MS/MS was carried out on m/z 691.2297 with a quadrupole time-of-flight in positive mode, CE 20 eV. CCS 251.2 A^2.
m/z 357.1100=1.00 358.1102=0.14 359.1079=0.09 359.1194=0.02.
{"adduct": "[2M+Na]+", "formula": "C16H19ClN4O2"}
